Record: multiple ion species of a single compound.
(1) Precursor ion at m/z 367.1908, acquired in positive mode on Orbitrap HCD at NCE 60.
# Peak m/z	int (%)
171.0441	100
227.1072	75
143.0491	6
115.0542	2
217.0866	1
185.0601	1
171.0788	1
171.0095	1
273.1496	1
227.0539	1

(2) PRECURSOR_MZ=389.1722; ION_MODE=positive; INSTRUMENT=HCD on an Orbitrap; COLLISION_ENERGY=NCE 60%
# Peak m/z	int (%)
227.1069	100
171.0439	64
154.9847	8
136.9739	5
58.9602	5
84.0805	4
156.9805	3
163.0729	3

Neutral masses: 366.1835 from 367.1908 as [M+H]+; 366.1830 from 389.1722 as [M+Na]+.
Formula: C23H26O4
Fragments: from the [M+H]+ precursor, 227.1072 C15H15O2+, 171.0441 C11H7O2+, 143.0491 C10H7O+
Smiles: C1(=O)CC(C)(C)CC(=O)C1C1C2=C(CC(C)(C)CC2=O)Oc2ccccc21
